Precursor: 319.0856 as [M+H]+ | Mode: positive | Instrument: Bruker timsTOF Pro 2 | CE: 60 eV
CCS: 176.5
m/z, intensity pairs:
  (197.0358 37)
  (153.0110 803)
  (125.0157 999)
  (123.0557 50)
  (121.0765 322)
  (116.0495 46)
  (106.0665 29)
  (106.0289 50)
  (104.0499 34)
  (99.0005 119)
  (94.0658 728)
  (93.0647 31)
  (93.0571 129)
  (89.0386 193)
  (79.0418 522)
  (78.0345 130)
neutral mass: 318.0771
precursor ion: C16H16ClN2O3+
fragments: 153.0110 C8H6ClO+, 125.0157 C7H6Cl+, 123.0557 C6H7N2O+, 121.0765 C7H9N2+, 106.0289 C6H4NO+, 89.0386 C7H5+, 79.0418 C5H5N+, 78.0345 C5H4N+
diagnostic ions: 125.0157 = chlorobenzyl
formula: C16H15ClN2O3
rdbe: 10
groups: ester; amide; benzene ring; pyridine; aryl chloride
smiles: Cc1cccc(C(=O)OCCNC(=O)c2ccncc2)c1Cl
